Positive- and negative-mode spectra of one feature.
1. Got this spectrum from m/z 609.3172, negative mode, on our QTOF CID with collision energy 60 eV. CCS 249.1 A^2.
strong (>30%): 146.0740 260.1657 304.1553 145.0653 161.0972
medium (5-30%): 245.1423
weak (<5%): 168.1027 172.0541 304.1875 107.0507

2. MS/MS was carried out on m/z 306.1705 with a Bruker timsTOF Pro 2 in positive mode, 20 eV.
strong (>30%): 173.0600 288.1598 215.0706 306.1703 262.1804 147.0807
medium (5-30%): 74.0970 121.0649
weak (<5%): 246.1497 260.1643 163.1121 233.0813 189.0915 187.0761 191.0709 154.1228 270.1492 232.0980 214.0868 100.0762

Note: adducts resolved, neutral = 305.1622 from 609.3172 as [2M-H]-, 305.1632 from 306.1705 as [M+H]+.
1. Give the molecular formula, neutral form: C17H23NO4
2. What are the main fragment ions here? from the [M+H]+ precursor, 288.1598 C17H22NO3+, 262.1804 C16H24NO2+, 215.0706 C13H11O3+, 173.0600 C11H9O2+, 147.0807 C10H11O+
3. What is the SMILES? CCCCN1C(=O)CCC(C(=O)O)C1c1ccc(OC)cc1
